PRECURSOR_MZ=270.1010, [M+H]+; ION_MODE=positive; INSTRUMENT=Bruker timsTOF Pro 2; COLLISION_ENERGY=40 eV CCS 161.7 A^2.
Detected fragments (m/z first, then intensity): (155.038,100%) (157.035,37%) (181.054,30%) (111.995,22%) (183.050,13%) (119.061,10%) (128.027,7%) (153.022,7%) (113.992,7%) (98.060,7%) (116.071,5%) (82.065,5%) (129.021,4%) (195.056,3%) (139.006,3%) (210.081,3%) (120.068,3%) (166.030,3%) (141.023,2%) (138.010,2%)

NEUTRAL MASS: 269.0931
CANDIDATE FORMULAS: C7H13F2N5O4 (+0.6 ppm), C9H17ClFN3O3 (-1.9 ppm), C12H16ClN3O2 (+2.3 ppm), C8H14F3N5S (+5.7 ppm); 20 CHNOPSFCl formulas within 10 ppm
FORMULA: C12H16ClN3O2
SMILES: O=C(O)CCN1CCN(c2ccc(Cl)cn2)CC1
